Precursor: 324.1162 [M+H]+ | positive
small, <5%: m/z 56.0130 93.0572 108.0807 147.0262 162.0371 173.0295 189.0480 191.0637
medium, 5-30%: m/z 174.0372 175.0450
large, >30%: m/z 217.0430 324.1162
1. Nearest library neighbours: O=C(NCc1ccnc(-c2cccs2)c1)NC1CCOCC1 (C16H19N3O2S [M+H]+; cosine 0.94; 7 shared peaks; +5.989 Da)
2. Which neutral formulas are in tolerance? C17H19ClFNO2 (+0.3 ppm), C8H15F2N9OS (+0.3 ppm), C18H17N3OS (-1.0 ppm), C10H19ClFN7S (-1.8 ppm); 25 CHNOPSFCl formulas within 5 ppm
3. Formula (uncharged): C18H17N3OS
4. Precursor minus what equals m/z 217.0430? C7H9N
5. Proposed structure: Cc1cccc(NC(=O)NCc2cncc(-c3ccsc3)c2)c1
6. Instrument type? Orbitrap ID-X, MSn scans merged into one pseudo-MS2
7. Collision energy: merged NCE 15/20/40/60
